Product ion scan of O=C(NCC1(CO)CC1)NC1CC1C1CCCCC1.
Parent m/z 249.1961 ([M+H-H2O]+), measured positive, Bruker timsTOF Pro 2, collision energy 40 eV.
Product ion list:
65.039/6;
67.055/38;
77.039/3;
79.055/17;
81.070/100;
82.065/4;
83.085/9;
84.081/50;
95.086/8;
123.117/12;
140.143/4
CCS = 164.8
